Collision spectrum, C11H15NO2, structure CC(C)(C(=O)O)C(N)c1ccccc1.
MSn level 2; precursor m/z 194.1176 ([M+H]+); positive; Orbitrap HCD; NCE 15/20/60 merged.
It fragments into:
[
91.0539	100
194.1174	48
59.0489	47
58.0648	20
43.0177	11
79.0539	6
121.0645	6
177.0909	5
]
